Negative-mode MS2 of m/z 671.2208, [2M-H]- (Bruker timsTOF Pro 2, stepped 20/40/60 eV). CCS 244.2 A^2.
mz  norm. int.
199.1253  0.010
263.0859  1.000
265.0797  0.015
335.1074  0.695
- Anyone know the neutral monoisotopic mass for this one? 336.1144
- Molecular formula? C16H20N2O4S
- What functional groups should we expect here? carboxylic acid; nitrile; sulfonamide; benzene ring
- Identify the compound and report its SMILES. N#CCc1cccc(S(=O)(=O)N(CCC(=O)O)C2CCCC2)c1
- What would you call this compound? 3-[N-cyclopentyl-3-(cyanomethyl)benzenesulfonamido]propanoic acid
